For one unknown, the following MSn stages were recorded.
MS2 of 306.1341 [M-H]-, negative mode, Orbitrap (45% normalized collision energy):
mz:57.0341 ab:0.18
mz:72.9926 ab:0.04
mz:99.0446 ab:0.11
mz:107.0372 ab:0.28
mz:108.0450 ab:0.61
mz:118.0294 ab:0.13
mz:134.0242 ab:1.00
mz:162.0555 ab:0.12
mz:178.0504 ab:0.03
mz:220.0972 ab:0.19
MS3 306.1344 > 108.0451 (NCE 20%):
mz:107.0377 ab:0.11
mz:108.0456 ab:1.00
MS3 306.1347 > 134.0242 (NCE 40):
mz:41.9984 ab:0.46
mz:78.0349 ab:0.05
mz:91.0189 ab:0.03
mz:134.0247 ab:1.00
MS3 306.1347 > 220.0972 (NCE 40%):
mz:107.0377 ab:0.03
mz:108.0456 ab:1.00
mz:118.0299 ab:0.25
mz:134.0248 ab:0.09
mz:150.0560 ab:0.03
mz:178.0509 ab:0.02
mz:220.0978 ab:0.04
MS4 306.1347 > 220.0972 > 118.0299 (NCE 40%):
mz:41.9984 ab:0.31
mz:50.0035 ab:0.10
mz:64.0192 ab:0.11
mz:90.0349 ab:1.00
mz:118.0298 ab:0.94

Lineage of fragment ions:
C16H20NO5- -(C10H14O4)-> C6H6NO-
C16H20NO5- -(C9H16O3)-> C7H4NO2-
C16H20NO5- -(C4H6O2)-> C12H14NO3- -(C5H10O2)-> C7H4NO-
{"formula": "C16H21NO5", "smiles": "CCCOc1ccccc1NC(=O)C1CC(C)C(C(=O)O)O1"}
